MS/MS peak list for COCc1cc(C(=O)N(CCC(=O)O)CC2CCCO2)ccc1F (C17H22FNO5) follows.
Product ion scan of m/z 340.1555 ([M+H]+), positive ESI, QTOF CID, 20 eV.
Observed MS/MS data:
strong (>30%): 167.0508 340.1561
medium (5-30%): 114.0919 280.1346 308.1300 322.1455
weak (<5%): 156.1029
